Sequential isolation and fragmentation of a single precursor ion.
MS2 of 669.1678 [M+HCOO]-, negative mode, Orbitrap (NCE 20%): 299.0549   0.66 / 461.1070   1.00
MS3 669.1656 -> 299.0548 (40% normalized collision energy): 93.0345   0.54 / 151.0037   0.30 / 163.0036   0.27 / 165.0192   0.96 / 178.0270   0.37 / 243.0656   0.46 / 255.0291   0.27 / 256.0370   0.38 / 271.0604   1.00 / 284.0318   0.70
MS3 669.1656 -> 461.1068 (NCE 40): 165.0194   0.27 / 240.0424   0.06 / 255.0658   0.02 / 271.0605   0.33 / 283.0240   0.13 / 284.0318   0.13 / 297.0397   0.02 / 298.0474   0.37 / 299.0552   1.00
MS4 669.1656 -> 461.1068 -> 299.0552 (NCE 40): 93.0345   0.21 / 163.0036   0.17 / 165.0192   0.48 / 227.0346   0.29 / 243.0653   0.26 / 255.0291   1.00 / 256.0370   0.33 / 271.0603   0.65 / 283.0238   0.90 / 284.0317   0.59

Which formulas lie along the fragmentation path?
C29H33O18- -(C13H22O12)-> C16H11O6-
C29H33O18- -(C7H12O7)-> C22H21O11- -(C6H10O5)-> C16H11O6-
Write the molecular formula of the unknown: C28H32O16. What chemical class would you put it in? Flavonoids / Flavonoid glycosides. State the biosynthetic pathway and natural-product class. Shikimates and Phenylpropanoids; Flavonoids; Flavonols. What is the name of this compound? Complanatuside. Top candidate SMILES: OC1C(CO)OC(Oc2ccc(-c3oc4cc(OC)cc(O)c4c(=O)c3OC3OC(CO)C(O)C(O)C3O)cc2)C(O)C1O.
